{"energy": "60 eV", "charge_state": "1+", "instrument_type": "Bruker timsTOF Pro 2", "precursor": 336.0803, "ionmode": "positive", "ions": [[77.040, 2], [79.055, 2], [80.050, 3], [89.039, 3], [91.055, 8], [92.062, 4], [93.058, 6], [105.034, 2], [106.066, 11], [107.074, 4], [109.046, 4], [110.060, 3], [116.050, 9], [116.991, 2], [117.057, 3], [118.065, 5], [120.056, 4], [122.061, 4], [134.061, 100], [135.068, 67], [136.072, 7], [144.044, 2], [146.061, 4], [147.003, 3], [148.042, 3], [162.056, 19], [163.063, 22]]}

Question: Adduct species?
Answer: [M+H]+
Question: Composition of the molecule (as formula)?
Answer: C17H15ClFNO3
Question: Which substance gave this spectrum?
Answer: 7-[2-(2-chloro-4-fluorophenoxy)ethoxy]-1,2,3,4-tetrahydroquinolin-2-one
Question: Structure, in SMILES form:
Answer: O=C1CCc2ccc(OCCOc3ccc(F)cc3Cl)cc2N1
